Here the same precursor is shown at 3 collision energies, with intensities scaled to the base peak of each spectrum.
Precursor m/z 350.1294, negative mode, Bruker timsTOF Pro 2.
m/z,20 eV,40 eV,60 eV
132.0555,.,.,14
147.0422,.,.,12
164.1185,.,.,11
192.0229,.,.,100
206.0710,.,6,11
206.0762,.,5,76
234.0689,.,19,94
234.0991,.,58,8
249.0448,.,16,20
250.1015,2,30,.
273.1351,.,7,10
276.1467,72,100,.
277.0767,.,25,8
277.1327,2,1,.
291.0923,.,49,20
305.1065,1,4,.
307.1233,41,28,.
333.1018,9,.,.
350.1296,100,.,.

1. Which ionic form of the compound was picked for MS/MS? [M-H]-
2. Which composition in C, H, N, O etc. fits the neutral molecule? C15H21N5O3S
3. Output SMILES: CCCn1c(=O)n(C)c(=O)c2c(SCC(N)=O)nc(C(C)C)nc21
